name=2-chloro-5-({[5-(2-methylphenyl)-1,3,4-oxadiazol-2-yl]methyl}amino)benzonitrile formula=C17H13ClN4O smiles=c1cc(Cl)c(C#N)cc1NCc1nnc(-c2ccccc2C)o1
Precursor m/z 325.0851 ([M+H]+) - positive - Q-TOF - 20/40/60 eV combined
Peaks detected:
30-100%: 119.0495 161.0715 [C9H9N2O+] 165.0218 [C8H6ClN2+]
5-30%: 91.0549 [C7H7+] 102.0344 [C7H4N+] 129.0451 [C8H5N2+] 130.0504 137.0030 325.0858 [C17H14ClN4O+]
0-5%: 100.0188 [C7H2N+] 103.0417 [C7H5N+] 118.0654 135.9953 [C7H3ClN+] 138.0106 [C7H5ClN+]
CCS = 178.2
